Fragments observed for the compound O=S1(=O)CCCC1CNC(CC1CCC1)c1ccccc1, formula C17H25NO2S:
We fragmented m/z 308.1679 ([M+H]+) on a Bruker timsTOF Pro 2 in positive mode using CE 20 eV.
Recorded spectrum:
pico m/z 67.054, int. 2 (C5H7+) / pico m/z 81.070, int. 21 (C6H9+) / pico m/z 91.055, int. 100 (C7H7+) / pico m/z 117.071, int. 23 (C9H9+) / pico m/z 133.032, int. 2 (C5H9O2S+) / pico m/z 150.059, int. 99 (C5H12NO2S+) / pico m/z 152.055, int. 7 (C8H10NS+) / pico m/z 159.118, int. 30 (C12H15+) / pico m/z 308.170, int. 3 (C17H26NO2S+)
CCS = 174.7
